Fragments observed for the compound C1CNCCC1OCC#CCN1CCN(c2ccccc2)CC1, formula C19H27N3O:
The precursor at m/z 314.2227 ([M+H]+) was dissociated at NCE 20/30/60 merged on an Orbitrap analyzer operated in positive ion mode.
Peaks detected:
S [>30%]: [84.0806 [C5H10N+]	120.0806 [C8H10N+]	152.1068 [C9H14NO+]	231.1492 [C14H19N2O+]	314.2224 [C19H28N3O+]]
M [5-30%]: [55.0540 [C4H7+]	56.0492 [C3H6N+]	175.1230 [C11H15N2+]]
